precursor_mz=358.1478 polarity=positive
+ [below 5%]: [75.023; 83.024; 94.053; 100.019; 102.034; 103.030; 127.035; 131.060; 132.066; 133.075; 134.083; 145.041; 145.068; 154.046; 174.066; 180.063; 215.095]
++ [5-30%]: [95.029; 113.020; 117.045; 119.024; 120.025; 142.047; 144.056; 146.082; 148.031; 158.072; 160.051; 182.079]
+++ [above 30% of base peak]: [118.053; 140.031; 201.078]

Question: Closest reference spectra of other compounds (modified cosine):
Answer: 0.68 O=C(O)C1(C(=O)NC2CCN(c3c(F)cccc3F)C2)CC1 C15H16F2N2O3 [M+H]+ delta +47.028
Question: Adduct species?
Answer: [M+H]+
Question: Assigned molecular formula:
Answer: C18H17F2N5O
Question: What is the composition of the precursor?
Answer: C18H18F2N5O+
Question: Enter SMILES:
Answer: Cc1noc(-c2cccnc2NC2CCN(c3c(F)cccc3F)C2)n1
Question: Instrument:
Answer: Bruker timsTOF Pro 2
Question: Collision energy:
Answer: 60 eV
Question: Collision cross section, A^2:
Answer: 180.5
